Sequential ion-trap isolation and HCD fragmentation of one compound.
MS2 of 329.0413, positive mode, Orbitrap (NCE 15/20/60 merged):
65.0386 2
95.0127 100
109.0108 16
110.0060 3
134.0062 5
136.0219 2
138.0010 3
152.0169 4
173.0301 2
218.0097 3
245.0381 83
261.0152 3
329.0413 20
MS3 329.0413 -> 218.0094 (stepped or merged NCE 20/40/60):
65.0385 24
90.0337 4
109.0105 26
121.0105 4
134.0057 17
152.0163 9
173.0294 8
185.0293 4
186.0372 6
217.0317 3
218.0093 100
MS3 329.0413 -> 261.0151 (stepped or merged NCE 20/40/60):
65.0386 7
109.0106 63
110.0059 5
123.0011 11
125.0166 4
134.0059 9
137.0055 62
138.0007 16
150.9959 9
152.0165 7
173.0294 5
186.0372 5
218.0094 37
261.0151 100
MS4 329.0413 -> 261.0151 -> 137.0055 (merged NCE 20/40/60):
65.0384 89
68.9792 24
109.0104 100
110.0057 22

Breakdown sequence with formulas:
C16H13N2O2S2+ -(C5H5NO2)-> C11H8NS2+
C16H13N2O2S2+ -(C4H4O)-> C12H9N2OS2+ -(C5H4N2S)-> C7H5OS+
Adduct	[M+H]+
Formula	C16H12N2O2S2
Smiles	O=C(c1ccco1)N1N=C(c2cccs2)CC1c1cccs1
